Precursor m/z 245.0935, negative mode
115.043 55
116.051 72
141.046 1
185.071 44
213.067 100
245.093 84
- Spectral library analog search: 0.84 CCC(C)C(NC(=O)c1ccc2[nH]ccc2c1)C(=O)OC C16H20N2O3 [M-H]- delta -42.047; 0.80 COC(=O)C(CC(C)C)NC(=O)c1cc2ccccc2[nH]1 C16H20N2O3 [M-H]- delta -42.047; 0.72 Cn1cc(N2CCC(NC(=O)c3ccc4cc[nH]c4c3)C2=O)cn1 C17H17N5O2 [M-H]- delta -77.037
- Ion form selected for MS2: [M-H]-
- Formula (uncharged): C13H14N2O3
- Determine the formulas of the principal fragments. 213.067 C12H9N2O2-, 185.071 C11H9N2O-, 116.051 C8H6N-, 115.043 C8H5N-
- Name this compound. methyl (2R)-2-[(1H-indol-5-yl)formamido]propanoate
- Candidate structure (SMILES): C(C)(NC(=O)c1ccc2[nH]ccc2c1)C(=O)OC
- Instrument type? Bruker timsTOF Pro 2
- Which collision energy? stepped 20/40/60 eV
- Collision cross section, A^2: 161.7
